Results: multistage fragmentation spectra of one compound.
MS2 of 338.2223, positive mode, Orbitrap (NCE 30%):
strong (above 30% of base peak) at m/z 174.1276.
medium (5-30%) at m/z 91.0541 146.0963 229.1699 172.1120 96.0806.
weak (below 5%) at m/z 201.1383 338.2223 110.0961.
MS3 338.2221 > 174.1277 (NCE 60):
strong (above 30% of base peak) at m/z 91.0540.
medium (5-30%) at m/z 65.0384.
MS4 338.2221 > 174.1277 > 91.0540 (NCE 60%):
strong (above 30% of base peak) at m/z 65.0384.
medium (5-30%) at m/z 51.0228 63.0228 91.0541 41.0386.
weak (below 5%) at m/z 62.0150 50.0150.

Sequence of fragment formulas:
C21H28N3O+ -(C9H12N2O)-> C12H16N+ -(C5H9N)-> C7H7+
Adduct: [M+H]+
Formula: C21H27N3O
Smiles: Cc1cc(OC2CN(C3CCN(Cc4ccccc4)CC3)C2)ccn1
